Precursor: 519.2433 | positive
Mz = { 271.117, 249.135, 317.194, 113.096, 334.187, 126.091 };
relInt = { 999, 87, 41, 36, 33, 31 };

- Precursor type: [2M+Na]+
- Enter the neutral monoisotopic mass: 248.1273
- Give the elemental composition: C12H16N4O2
- Assigned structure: Cc1coc(C)c1C(=O)NCc1nnc(C)n1C
- Instrument: Bruker timsTOF Pro 2
- Which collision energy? 20/40/60 eV combined
- Collision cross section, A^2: 223.4
